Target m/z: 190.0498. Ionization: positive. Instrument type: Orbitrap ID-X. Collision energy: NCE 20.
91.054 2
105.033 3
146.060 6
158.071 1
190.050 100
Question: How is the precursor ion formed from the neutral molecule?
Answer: [M+H]+
Question: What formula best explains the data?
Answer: C10H7NO3
Question: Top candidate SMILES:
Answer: O=C(O)c1cnc(-c2ccccc2)o1
Question: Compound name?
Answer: 2-phenyloxazole-5-carboxylic acid
